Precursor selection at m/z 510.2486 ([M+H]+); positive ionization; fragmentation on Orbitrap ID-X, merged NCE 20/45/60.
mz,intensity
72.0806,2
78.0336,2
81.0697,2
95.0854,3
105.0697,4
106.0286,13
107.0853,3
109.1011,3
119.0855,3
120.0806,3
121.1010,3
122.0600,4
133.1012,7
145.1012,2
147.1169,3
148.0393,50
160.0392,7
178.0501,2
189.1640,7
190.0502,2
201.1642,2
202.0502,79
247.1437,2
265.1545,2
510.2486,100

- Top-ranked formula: C29H35NO7
- Which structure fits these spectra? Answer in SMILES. C12(C)CCC3C(C)(COC(C)=O)C(OC(C)=O)CCC3(C)C1Cc1c(cc(-c3cccnc3)oc1=O)O2
- Molecule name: Pyripyropene O
- Reported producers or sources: Aspergillus fumigatus
